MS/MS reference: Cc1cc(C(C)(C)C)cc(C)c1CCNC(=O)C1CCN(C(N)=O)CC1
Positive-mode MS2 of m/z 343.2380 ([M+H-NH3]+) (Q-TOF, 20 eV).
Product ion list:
> 30 %:
287.176 [C17H23N2O2+]
5–30 %:
112.075 [C6H10NO+] 181.099 288.184 [C17H24N2O2+]
≤ 5 %:
84.081 [C5H10N+] 180.102 189.162 [C14H21+] 343.237 [C21H31N2O2+]
Collision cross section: 180.6
